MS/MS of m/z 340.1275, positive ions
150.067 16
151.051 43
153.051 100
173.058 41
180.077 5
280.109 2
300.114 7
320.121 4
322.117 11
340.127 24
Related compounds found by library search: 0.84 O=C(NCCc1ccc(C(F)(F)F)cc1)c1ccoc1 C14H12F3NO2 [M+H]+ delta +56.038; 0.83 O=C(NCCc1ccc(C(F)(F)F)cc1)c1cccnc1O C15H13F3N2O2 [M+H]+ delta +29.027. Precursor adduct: [M+H]+. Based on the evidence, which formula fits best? C16H16F3N3O2. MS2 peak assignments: 173.058 C9H8F3+; 153.051 C9H7F2+; 151.051 C7H7N2O2+. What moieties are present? amide; benzene ring; trifluoromethyl. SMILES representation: c1cc(CCNC(=O)c2c(C)c(C)n[nH]c2=O)ccc1C(F)(F)F. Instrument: Bruker timsTOF Pro 2. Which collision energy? 20 eV. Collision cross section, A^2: 172.3.
